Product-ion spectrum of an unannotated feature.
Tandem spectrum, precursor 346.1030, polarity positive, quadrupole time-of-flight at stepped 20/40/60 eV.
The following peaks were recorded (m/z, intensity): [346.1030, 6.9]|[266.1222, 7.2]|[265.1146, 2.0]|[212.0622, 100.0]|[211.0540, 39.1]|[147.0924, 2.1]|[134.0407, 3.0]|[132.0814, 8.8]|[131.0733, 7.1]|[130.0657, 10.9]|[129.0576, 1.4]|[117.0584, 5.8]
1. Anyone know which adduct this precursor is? [M+H]+
2. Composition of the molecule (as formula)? C17H16FN3O2S
3. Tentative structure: N#Cc1ccc(CN2CCCc3ccc(S(N)(=O)=O)cc32)c(F)c1
